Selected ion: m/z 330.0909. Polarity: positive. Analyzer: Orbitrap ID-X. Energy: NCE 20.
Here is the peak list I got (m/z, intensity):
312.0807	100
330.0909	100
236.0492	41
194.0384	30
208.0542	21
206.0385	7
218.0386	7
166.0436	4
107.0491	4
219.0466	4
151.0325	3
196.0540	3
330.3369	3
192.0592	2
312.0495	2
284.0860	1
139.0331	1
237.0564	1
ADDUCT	[M+H]+
NEUTRAL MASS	329.0834
PRECURSOR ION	C16H16N3O3S+
FRAGMENTS	312.0807 C16H14N3O2S+; 236.0492 C10H10N3O2S+; 208.0542 C9H10N3OS+; 206.0385 C9H8N3OS+; 194.0384 C8H8N3OS+
NEUTRAL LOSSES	H2O (water) to 312.0807
FORMULA	C16H15N3O3S
RDBE	11
GROUPS	amide; benzene ring; thiazole; pyrimidine
SMILES	Cc1nc2scc(C)n2c(=O)c1NC(=O)COc1ccccc1
